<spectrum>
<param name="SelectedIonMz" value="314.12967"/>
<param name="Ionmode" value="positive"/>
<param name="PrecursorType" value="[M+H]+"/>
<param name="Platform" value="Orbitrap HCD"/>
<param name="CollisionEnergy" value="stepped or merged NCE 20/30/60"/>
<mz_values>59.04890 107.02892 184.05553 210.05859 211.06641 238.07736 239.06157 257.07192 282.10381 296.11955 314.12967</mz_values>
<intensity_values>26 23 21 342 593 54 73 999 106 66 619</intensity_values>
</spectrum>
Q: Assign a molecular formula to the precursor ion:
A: C17H17FN3O2+
Q: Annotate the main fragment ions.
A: 296.11955 C17H15FN3O+, 282.10381 C16H13FN3O+, 239.06157 C14H8FN2O+, 238.07736 C14H9FN3+, 211.06641 C13H8FN2+, 210.05859 C13H7FN2+
Q: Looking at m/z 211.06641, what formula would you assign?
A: C13H8FN2+
Q: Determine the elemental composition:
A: C17H16FN3O2
Q: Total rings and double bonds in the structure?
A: 11
Q: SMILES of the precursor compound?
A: c1(-c2ccc(F)cc2)c(C(=O)NCCOC)nc2ccccn12
